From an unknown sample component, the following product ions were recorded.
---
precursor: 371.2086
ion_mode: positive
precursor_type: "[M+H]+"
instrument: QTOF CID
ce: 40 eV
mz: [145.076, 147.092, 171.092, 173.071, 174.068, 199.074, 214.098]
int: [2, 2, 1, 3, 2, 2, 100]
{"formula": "C20H26N4O3", "smiles": "Cc1ccc(-n2nc(C)cc2NC(=O)N2CCOC3(CCCOC3)C2)cc1"}
